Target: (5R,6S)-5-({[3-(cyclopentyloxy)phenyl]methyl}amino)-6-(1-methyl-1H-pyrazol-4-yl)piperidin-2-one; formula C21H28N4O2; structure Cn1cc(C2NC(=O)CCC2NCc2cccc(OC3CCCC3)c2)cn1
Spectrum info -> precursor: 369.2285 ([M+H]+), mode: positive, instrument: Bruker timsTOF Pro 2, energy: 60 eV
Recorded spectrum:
# Large
77.038 [C6H5+] / 107.049 [C7H7O+]
# Medium
79.054 [C6H7+]
# Small
95.061 [C5H7N2+] / 146.059 [C9H8NO+] / 148.087 [C8H10N3+]
